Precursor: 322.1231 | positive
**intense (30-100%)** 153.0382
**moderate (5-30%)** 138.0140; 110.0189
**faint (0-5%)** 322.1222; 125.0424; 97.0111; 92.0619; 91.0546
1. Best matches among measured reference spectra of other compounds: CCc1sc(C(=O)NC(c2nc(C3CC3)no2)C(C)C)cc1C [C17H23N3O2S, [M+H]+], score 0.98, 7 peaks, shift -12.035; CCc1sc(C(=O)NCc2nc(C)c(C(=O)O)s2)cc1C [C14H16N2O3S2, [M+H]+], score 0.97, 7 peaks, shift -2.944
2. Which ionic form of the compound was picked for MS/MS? [M+H]+
3. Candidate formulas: C12H20FN3O4S (-0.1 ppm), C20H16FNO2 (-2.1 ppm), C15H19N3O3S (+3.5 ppm), C9H22Cl2FN5O2 (+7.4 ppm); 53 CHNOPSFCl formulas within 10 ppm
4. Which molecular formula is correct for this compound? C15H19N3O3S
5. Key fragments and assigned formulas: 153.0382 C8H9OS+, 110.0189 C6H6S+
6. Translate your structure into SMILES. CCc1sc(C(=O)NC2(c3ncon3)CCOCC2)cc1C
7. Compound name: 5-ethyl-4-methyl-N-[4-(1,2,4-oxadiazol-3-yl)oxan-4-yl]thiophene-2-carboxamide
8. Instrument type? Bruker timsTOF Pro 2
9. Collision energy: 20/40/60 eV combined
10. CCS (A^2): 173.5
